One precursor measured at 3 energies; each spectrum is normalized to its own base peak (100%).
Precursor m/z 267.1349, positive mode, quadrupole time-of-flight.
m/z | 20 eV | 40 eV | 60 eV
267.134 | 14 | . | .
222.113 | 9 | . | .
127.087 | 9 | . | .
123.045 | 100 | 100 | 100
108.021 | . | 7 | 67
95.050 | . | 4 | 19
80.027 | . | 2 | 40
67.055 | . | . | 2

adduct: [M+H]+
fragments: 123.045 C7H7O2+; 108.021 C6H4O2+; 95.050 C6H7O+; 80.027 C5H4O+
formula: C13H18N2O4
smiles: CCc1occc1C(=O)N1CCCC(O)(C(N)=O)C1
